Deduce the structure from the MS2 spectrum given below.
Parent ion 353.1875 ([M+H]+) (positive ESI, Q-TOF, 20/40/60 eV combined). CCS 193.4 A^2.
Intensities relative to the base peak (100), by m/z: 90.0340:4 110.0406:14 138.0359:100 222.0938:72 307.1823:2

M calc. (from [M+H]+): 353.1875 - 1.0073 = 352.1802 Da
Of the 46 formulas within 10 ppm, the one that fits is C18H25FN2O4 (+1.1 ppm, RDBE 7).
Subformula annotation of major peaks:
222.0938 C12H13FNO2+, loss of C6H13NO2
138.0359 C7H5FNO+, loss of C11H21NO3
110.0406 C6H5FN+, loss of C12H21NO4
90.0340 C6H4N+, loss of C12H22FNO4
Fragmentation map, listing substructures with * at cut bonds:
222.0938 *C(=O)c1ccc(NC(=O)CC(C)C)c(F)c1
110.0406 *Nc1ccc(*)cc1F
Best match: CCC(C)C(NC(=O)c1ccc(NC(=O)CC(C)C)c(F)c1)C(=O)O [C18H25FN2O4]
